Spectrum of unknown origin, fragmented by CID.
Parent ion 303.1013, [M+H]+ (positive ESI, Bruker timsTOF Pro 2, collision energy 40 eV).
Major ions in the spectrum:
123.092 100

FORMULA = C15H15ClN4O
SMILES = N#CC1CCN(Cc2nc3ccc(Cl)cc3c(=O)[nH]2)CC1
